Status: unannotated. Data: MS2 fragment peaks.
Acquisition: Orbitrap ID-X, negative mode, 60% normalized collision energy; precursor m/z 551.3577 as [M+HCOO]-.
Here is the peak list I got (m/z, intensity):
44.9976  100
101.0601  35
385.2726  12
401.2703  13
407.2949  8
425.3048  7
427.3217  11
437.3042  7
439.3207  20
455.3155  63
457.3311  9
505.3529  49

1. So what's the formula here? C30H50O6
2. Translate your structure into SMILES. C12=CCC3C4(C)CCC(O)C(C)(CO)C4CCC3(C)C1(C)CC(O)C1(CO)C2CC(C)(C)C(O)C1O
